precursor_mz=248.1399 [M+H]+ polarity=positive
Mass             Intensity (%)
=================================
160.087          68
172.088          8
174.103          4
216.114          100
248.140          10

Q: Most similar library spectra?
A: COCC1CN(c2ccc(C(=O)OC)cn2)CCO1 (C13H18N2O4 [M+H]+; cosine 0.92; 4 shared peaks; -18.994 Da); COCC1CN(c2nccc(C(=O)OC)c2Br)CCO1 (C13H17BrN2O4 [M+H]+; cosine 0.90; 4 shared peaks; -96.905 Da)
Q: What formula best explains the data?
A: C13H17N3O2
Q: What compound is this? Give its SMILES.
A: COCC1CN(c2nc(C#N)ccc2C)CCO1
Q: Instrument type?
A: Bruker timsTOF Pro 2
Q: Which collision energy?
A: 20 eV
Q: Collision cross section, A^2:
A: 150.2
